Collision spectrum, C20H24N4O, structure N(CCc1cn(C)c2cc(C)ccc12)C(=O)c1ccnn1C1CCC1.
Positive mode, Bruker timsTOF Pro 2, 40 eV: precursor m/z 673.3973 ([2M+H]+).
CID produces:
172.113; I=39 "C12H14N+" | 226.160; I=73
227.157; I=3 | 283.155; I=15 "C16H19N4O+"
295.154; I=3 "C17H19N4O+" | 337.203; I=100 "C20H25N4O+"
